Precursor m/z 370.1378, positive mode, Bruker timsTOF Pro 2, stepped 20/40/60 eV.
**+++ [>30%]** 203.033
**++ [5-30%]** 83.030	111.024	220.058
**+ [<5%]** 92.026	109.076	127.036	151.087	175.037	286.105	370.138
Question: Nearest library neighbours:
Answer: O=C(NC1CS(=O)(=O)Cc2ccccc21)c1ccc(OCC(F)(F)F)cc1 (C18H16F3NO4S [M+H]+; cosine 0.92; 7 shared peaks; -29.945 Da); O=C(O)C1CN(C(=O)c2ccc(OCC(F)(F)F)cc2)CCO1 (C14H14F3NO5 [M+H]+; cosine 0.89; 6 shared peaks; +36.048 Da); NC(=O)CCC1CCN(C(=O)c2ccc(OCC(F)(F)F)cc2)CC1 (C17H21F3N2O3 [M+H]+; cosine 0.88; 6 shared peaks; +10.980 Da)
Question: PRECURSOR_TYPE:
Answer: [M+H]+
Question: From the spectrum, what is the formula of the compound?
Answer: C17H18F3N3O3
Question: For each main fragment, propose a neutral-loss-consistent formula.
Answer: 220.058 C9H9F3NO2+, 203.033 C9H6F3O2+, 83.030 C2H5F2O+
Question: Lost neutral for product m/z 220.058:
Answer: C8H10N2O
Question: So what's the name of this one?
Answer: N-[1-(5-methyl-1,2,4-oxadiazol-3-yl)cyclopentyl]-4-(2,2,2-trifluoroethoxy)benzamide
Question: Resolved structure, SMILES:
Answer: Cc1nc(C2(NC(=O)c3ccc(OCC(F)(F)F)cc3)CCCC2)no1
